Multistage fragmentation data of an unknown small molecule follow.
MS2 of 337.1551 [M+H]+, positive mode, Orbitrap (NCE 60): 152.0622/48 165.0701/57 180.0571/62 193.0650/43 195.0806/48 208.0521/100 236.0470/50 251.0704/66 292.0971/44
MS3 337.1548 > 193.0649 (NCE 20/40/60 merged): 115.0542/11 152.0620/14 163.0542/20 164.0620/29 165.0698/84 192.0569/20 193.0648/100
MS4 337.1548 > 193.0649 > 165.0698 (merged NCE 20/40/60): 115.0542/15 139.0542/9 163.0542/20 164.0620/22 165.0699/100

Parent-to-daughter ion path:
C20H21N2O3+ -(C6H12N2O2)-> C14H9O+ -(CO)-> C13H9+
Neutral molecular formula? C20H20N2O3
Q: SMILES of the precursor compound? COc1ccc2occ(C(=O)c3ccc(N=C(C)N(C)C)cc3)c2c1
